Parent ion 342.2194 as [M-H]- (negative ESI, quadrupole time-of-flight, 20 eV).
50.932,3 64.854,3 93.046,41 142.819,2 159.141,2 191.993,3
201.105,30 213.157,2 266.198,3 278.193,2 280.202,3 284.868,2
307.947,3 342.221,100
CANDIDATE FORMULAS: C17H30FN3O3 (-1.3 ppm), C20H29N3O2 (+2.0 ppm), C15H29F4N3O (+5.8 ppm); 21 CHNOPSFCl formulas within 10 ppm
FORMULA: C20H29N3O2
FRAGMENTS: 201.105 C12H13N2O-; 93.046 C5H5N2-
RDBE: 8
SMILES: O=C(CC1CCCCC1)NC1CCC(C(=O)Nc2ccncc2)CC1
